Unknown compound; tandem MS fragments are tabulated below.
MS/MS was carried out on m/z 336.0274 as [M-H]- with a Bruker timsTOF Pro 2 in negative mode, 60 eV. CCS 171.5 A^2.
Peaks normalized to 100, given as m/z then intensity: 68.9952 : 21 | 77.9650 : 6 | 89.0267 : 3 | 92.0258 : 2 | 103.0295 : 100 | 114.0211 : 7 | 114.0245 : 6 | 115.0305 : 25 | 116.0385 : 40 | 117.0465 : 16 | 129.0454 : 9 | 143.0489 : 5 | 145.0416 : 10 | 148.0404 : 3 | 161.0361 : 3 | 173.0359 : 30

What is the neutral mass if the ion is [M-H]-? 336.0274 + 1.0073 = 337.0347 Da.
Formula: C11H10F3N3O4S, +0.8 ppm, RDBE 7 (one of 104 candidates at 10 ppm).
Going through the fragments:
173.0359 C9H5N2O2-, loss of C2H4F3NO2S
129.0454 C8H5N2-, loss of C3H4F3NO4S
116.0385 C7H4N2-, loss of C4H5F3NO4S
115.0305 C7H3N2-, loss of C4H6F3NO4S
68.9952 CF3-, loss of C10H9N3O4S
Rough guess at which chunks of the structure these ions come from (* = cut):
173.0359 *c1ncn2cc(C(=O)OC)ccc12
116.0385 *c1ccc2c(*)ncn2c1
115.0305 *c1ccc2c(*)ncn2c1
68.9952 *C(F)(F)F
Best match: methyl 1-[(2,2,2-trifluoroethyl)sulfamoyl]imidazo[1,5-a]pyridine-6-carboxylate (C11H10F3N3O4S), SMILES COC(=O)c1ccc2c(S(=O)(=O)NCC(F)(F)F)ncn2c1
